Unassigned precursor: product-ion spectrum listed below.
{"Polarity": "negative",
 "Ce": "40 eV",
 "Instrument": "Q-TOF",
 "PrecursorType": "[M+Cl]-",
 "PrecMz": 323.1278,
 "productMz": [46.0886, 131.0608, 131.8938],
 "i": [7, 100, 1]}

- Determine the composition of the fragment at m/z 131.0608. C8H7N2-
- For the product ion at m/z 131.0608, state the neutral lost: C7H13ClN2O2
- Proposed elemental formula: C15H20N4O2
- Enter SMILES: Cc1nc2ccccc2n1CCNC(=O)C1CC(O)CN1
